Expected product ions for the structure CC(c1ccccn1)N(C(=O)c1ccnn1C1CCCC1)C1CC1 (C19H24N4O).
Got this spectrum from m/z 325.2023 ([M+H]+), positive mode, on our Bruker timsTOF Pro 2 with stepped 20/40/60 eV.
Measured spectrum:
LARGE | 95.025 [C4H3N2O+]	106.066 [C7H8N+]	163.087 [C9H11N2O+]	325.203 [C19H25N4O+]
MEDIUM | 78.035 [C5H4N+]	200.083 [C11H10N3O+]	257.140 [C14H17N4O+]
SMALL | 268.145 [C16H18N3O+]
